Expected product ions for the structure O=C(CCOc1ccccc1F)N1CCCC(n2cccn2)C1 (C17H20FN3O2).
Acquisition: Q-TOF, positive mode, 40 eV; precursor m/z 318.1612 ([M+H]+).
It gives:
84.0809/999 C5H10N+|125.0401/138 C7H6FO+|138.0920/108|167.0509/44 C9H8FO2+|110.0603/42 C6H8NO+|97.0453/30 C6H6F+
